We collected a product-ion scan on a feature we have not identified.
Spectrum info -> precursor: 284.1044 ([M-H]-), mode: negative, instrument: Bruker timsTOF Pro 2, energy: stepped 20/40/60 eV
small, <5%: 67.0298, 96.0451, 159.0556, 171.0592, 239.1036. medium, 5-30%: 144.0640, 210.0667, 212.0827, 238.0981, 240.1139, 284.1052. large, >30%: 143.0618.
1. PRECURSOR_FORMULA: C15H14N3O3-
2. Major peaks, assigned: 240.1139 C14H14N3O-; 238.0981 C14H12N3O-; 143.0618 C9H7N2-
3. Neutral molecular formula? C15H15N3O3
4. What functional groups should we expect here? carboxylic acid, amide, benzene ring, pyrrolidine, imidazole
5. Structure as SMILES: O=C(O)C1CCCN1C(=O)c1ccc(-n2ccnc2)cc1
